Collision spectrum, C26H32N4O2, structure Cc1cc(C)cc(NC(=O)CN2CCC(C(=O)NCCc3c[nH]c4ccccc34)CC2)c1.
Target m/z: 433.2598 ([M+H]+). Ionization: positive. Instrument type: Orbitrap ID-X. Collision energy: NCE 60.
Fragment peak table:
82.0646=4% <C5H8N+>; 84.0802=3% <C5H10N+>; 94.0647=4% <C6H8N+>; 95.0727=4% <C6H9N+>; 96.0803=100% <C6H10N+>; 98.0595=13% <C5H8NO+>; 98.0960=11% <C6H12N+>; 106.0647=4% <C7H8N+>; 108.0807=4% <C7H10N+>; 112.0752=15% <C6H10NO+>; 124.0753=73% <C7H10NO+>; 126.0908=81% <C7H12NO+>; 134.0958=8% <C9H12N+>; 144.0804=91% <C10H10N+>; 273.1598=4% <C16H21N2O2+>; 284.1759=20% <C17H22N3O+>
